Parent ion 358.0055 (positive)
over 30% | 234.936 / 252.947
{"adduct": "[M+H]+", "neutral_mass": "356.9974", "formula": "C12H12IN3O2", "fragments": "234.936 C5H4IN2O+", "smiles": "COc1cccc(NC(=O)c2nn(C)cc2I)c1", "instrument": "Orbitrap ID-X", "collision_energy": "NCE 30%"}
